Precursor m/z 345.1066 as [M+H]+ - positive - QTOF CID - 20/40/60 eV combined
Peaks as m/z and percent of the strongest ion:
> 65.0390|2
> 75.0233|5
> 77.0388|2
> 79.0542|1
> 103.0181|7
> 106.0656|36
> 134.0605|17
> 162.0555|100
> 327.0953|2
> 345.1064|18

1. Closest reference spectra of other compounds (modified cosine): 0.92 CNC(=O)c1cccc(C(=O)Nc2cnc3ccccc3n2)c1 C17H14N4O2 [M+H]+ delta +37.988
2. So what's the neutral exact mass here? 344.0984
3. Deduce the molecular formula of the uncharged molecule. C15H15F3N2O4
4. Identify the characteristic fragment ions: 77.0388 = phenyl
5. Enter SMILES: CNC(=O)c1cccc(C(=O)N2CC(C(=O)O)C(C(F)(F)F)C2)c1
